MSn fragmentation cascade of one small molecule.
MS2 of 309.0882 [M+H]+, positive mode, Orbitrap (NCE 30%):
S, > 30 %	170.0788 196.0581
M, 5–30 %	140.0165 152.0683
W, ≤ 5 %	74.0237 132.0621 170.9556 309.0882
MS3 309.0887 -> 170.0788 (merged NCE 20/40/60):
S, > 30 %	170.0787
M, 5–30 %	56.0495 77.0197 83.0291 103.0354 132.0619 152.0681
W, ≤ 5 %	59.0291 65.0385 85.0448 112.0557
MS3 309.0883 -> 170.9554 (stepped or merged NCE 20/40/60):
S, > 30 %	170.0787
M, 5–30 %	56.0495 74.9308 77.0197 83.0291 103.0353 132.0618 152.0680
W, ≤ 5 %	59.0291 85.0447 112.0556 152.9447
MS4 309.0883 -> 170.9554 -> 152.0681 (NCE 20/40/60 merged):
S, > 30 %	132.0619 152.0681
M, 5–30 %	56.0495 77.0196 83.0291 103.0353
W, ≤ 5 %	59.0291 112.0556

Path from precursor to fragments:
C12H16F3N2O2S+ -(C6H5NOS)-> C6H11F3NO+
{"formula": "C12H15F3N2O2S", "smiles": "s1cc(C)c(NC(=O)N2CCC(O)(C(F)(F)F)CC2)c1"}
